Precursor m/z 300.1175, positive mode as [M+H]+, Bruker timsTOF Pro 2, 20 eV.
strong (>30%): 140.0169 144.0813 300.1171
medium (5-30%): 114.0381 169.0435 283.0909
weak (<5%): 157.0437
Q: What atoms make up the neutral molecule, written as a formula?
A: C16H17N3OS
Q: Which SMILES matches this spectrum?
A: Cc1nc(C)c(C(=O)NCCc2c[nH]c3ccccc23)s1
Q: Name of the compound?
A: N-[2-(1H-indol-3-yl)ethyl]-2,4-dimethyl-1,3-thiazole-5-carboxamide
